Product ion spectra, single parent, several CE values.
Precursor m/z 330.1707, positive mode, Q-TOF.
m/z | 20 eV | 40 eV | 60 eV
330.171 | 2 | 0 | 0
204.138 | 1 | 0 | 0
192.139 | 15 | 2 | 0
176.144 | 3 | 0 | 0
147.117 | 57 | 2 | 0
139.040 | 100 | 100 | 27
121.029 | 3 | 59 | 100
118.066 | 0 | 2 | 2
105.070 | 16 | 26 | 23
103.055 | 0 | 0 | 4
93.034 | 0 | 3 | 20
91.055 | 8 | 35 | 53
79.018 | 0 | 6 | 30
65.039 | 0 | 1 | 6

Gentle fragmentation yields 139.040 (C7H7O3+) as the main ion, while stronger fragmentation makes 121.029 (C7H5O2+) the main ion.
{"adduct": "[M+H]+", "fragments": "192.139 C12H18NO+, 147.117 C11H15+, 139.040 C7H7O3+, 121.029 C7H5O2+, 93.034 C6H5O+, 91.055 C7H7+, 79.018 C5H3O+", "formula": "C19H23NO4", "smiles": "CCC(C)C(C(=O)NCc1cc(C(=O)O)c(C)o1)c1ccccc1"}
